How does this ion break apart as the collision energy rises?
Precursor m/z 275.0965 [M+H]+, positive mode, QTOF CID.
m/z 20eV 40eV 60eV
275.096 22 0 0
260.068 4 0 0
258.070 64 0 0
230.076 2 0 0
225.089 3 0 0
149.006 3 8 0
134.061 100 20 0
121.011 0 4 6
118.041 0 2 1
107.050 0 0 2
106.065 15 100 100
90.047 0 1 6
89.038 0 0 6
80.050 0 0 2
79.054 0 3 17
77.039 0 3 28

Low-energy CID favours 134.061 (C8H8NO+), whereas high-energy CID favours 106.065 (C7H8N+).
1. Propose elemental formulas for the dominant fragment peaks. 258.070 C13H12N3OS+, 134.061 C8H8NO+, 106.065 C7H8N+, 79.054 C6H7+, 77.039 C6H5+
2. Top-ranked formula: C13H14N4OS
3. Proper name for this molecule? 4-{[(5-cyclopropyl-4H-1,2,4-triazol-3-yl)sulfanyl]methyl}benzamide
4. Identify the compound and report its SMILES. NC(=O)c1ccc(CSc2nnc(C3CC3)[nH]2)cc1
